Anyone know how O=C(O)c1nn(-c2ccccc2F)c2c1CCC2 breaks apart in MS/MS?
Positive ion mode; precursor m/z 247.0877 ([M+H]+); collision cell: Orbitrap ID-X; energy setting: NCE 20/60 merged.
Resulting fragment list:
• 53.039; 7
• 80.049; 3
• 122.040; 5
• 135.048; 54
• 173.051; 4
• 201.083; 2
• 229.077; 7
• 247.088; 100
